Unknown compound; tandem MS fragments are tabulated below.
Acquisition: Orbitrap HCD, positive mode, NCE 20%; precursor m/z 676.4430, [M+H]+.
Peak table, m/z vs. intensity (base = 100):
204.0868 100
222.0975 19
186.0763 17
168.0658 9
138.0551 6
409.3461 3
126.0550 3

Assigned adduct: [M+H]+. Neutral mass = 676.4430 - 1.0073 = 675.4357 Da.
Exam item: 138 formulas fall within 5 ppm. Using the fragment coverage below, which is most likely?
C31H61N7O7S +0.6 ppm, 100%
C33H58N9O4P +1.2 ppm, 100%
C38H61NO9 +1.6 ppm, 100%
Tie-break: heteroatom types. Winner C38H61NO9 (+1.6 ppm, RDBE 9); runner-up C31H61N7O7S needs more element kinds.
The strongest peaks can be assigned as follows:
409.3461 C29H45O+, loss of C9H17NO8
222.0975 C8H16NO6+, loss of C30H46O3
204.0868 C8H14NO5+, loss of C30H48O4; HexNAc oxonium
186.0763 C8H12NO4+, loss of C30H50O5
168.0658 C8H10NO3+, loss of C30H52O6
138.0551 C7H8NO2+, loss of C31H54O7
Portions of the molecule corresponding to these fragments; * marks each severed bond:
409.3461 *C1CCC2(C)C(CCC3(C)C2CC=C2C4CC(C)(C)CCC4(*)C(O)CC23C)C1(C)C
222.0975 *OC1OC(CO)C(O)C(O)C1NC(C)=O
204.0868 *C1OC(CO)C(O)C(O)C1NC(C)=O
So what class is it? Lipids and lipid-like molecules > Prenol lipids > Terpene glycosides
Reported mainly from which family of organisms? Fabaceae
The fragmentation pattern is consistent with CC(=O)NC1C(OC2CCC3(C)C(CCC4(C)C3CC=C3C5CC(C)(C)CCC5(C(=O)O)C(O)CC34C)C2(C)C)OC(CO)C(O)C1O, formula C38H61NO9.
